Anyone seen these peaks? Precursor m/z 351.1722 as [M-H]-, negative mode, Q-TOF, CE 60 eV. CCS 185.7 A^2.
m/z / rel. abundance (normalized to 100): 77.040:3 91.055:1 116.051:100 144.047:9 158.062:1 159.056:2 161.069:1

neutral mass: 352.1787
formula: C21H24N2O3
smiles: CCOCc1ccccc1CNC(=O)C1Cc2ccccc2N1C(C)=O
